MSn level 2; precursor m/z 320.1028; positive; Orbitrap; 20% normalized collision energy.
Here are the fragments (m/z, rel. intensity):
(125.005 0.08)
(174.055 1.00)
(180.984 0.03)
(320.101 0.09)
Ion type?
[M+H]+
Exact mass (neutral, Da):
319.0957
Which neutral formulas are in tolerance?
C18H13N3O3 (-0.5 ppm), C10H23ClNO6P (+1.2 ppm), C10H17N5O5S (+1.5 ppm); 31 CHNOPSFCl formulas within 5 ppm
What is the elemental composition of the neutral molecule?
C18H13N3O3
Functional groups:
amide; imide; nitrile; benzene ring
Enter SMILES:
CC(C(=O)Nc1ccccc1C#N)N1C(=O)c2ccccc2C1=O
